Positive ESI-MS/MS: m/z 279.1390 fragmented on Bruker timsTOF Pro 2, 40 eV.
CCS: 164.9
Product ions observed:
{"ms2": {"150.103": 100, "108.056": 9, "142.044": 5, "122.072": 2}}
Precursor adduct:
[M+H]+
What's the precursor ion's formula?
C12H19N6S+
Calculated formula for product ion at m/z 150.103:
C8H12N3+
Molecular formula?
C12H18N6S
Compound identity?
3-ethyl-N-(2-{5H,6H,7H,8H-[1,2,4]triazolo[4,3-a]pyridin-3-yl}ethyl)-1,2,4-thiadiazol-5-amine
Write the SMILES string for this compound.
CCc1nsc(NCCc2nnc3n2CCCC3)n1
